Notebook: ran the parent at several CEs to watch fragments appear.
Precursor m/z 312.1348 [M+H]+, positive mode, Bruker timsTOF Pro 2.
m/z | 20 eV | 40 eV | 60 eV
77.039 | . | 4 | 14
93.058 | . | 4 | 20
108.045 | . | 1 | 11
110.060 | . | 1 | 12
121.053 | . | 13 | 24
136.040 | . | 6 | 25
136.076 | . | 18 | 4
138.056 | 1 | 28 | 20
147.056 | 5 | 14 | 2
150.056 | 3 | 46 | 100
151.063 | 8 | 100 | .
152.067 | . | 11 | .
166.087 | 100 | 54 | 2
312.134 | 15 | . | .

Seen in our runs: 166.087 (C9H12NO2+) tops the low-energy scan, 150.056 (C8H8NO2+) tops the high-energy scan.
1. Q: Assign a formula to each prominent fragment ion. 166.087 C9H12NO2+; 151.063 C8H9NO2+; 150.056 C8H8NO2+; 147.056 C8H7N2O+; 138.056 C7H8NO2+; 136.076 C8H10NO+; 136.040 C7H6NO2+; 121.053 C7H7NO+
2. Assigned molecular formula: C17H17N3O3
3. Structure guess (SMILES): COc1ccc(OC)c(NCc2nnc(-c3ccccc3)o2)c1
